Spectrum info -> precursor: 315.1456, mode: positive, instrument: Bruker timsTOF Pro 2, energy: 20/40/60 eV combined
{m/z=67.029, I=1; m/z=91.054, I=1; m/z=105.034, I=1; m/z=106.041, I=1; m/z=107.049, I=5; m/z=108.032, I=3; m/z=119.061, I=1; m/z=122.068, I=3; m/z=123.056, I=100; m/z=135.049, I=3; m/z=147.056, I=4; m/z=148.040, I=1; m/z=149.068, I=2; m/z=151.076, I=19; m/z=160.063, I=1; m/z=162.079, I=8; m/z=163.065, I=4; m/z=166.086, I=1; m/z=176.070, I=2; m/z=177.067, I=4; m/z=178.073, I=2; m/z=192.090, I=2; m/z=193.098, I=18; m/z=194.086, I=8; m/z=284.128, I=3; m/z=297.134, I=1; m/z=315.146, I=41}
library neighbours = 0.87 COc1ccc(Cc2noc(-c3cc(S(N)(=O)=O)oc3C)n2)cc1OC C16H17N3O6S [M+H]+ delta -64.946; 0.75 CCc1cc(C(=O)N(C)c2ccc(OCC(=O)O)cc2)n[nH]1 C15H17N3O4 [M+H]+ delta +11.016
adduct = [M+H]+
formula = C16H18N4O3
precursor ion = C16H19N4O3+
fragments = 193.098 C10H13N2O2+; 177.067 C9H9N2O2+; 162.079 C9H10N2O+; 151.076 C9H11O2+; 107.049 C7H7O+
name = 3-[(3,4-dimethoxyphenyl)methyl]-5-(5-ethyl-1H-pyrazol-3-yl)-1,2,4-oxadiazole
smiles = O(C)c1cc(Cc2noc(-c3cc(CC)[nH]n3)n2)ccc1OC
